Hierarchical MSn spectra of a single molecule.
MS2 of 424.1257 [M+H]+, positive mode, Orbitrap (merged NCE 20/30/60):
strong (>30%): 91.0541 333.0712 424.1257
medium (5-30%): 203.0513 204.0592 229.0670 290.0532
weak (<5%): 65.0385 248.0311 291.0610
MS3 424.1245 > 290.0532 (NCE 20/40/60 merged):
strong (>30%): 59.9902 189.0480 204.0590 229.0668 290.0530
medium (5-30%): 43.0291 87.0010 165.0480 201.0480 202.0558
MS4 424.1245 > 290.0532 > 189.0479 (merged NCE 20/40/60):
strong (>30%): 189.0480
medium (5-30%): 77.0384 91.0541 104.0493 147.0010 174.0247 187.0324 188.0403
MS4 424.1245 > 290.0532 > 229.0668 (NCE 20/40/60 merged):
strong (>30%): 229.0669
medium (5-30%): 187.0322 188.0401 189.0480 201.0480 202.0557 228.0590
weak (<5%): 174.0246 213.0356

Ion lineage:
C21H22N5OS2+ -(C9H10O)-> C12H12N5S2+ -(C2H3N3S)-> C10H9N2S+
C21H22N5OS2+ -(C9H10O)-> C12H12N5S2+ -(HN2S)-> C12H11N3S+
Formula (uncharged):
C21H21N5OS2
Structure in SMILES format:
O=C(C)CSc1nnc(-c2sc3nc(C)cc(C)c3c2N)n1Cc1ccccc1
Structure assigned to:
1-{[5-(3-amino-4,6-dimethylthieno[2,3-b]pyridin-2-yl)-4-benzyl-4H-1,2,4-triazol-3-yl]sulfanyl}acetone
